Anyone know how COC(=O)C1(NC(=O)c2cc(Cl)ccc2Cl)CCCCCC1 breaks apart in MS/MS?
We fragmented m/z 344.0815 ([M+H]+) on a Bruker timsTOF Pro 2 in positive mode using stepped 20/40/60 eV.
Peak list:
mz | 95.086 | 144.961 | 172.956 | 284.061
Height | 0.11 | 0.32 | 1.00 | 0.61
annotation | C7H11+ | C6H3Cl2+ | C7H3Cl2O+ | C14H16Cl2NO+
Ion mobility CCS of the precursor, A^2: 174.3
